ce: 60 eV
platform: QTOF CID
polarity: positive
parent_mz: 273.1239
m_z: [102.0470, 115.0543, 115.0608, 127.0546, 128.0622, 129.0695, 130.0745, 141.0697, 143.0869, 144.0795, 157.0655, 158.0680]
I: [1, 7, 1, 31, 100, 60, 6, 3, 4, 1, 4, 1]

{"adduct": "[M+H]+", "candidate_formulas": "C9H22Cl2N4O (-1.6 ppm), C15H16N2O3 (+2.0 ppm), C14H21ClO3 (-4.8 ppm), C10H17ClN6O (+5.1 ppm), C10H22F2N2S2 (-9.6 ppm); 27 CHNOPSFCl formulas within 10 ppm", "formula": "C15H16N2O3", "smiles": "CNC(=O)CN1C(=O)CC2(CCc3ccccc32)C1=O"}
